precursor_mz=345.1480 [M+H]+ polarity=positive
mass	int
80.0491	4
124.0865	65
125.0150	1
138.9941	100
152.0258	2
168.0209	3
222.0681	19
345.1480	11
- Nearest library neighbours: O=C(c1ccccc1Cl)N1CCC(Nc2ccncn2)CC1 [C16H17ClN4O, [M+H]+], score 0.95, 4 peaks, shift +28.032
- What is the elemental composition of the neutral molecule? C18H21ClN4O
- Degrees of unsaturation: 10
- Structure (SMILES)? Cc1cc(N(C)C2CCN(C(=O)c3cccc(Cl)c3)CC2)ncn1
- Instrument: Orbitrap ID-X
- Energy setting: NCE 45
